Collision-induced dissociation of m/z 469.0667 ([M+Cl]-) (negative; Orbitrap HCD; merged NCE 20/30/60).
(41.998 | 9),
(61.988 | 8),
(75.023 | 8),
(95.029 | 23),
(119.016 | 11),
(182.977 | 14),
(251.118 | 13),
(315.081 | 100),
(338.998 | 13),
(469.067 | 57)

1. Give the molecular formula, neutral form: C17H23FN2O6S2
2. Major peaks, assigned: 41.998 CNO-
3. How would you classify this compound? Benzoic acids and derivatives
4. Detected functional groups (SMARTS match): amide; sulfone; tertiary amine; benzene ring; morpholine; aryl fluoride
5. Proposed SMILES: c1(C(=O)NCCN2CCOCC2)cc(S(=O)(=O)C2CCS(=O)(=O)C2)ccc1F
6. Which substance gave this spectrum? 5-[(1,1-dioxidotetrahydro-3-thienyl)sulfonyl]-2-fluoro-N-[2-(4-morpholinyl)ethyl]benzamide
